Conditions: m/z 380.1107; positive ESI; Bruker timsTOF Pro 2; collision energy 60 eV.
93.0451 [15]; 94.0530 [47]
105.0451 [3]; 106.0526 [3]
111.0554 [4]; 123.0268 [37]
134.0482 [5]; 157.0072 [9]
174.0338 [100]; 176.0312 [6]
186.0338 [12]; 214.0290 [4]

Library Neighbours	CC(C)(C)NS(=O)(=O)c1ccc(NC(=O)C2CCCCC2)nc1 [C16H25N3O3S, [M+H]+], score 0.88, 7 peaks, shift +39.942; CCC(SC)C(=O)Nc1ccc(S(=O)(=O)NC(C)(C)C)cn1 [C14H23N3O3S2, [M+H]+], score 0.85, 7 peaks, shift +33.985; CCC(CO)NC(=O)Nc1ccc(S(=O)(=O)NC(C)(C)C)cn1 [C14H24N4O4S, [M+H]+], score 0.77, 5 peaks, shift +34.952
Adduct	[M+H]+
Formula	C17H21N3O3S2
Smiles	c1(SCC(=O)Nc2ccc(S(=O)(=O)NC(C)(C)C)cn2)ccccc1
